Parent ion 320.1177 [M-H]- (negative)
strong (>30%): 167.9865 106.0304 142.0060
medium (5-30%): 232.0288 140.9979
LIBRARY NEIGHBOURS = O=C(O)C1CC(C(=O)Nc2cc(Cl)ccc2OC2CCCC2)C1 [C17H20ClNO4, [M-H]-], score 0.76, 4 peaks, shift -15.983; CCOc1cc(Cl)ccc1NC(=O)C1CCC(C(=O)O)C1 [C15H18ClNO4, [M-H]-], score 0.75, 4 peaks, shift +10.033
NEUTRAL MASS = 321.1244
FORMULA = C16H20ClN3O2
PRECURSOR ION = C16H19ClN3O2-
FRAGMENTS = 167.9865 C7H3ClNO2-, 142.0060 C6H5ClNO-, 106.0304 C6H4NO-
SMILES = CCC(CC)n1ncc(C(=O)Nc2c(O)cccc2Cl)c1C
INSTRUMENT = Bruker timsTOF Pro 2
COLLISION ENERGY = 60 eV
CCS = 178.2
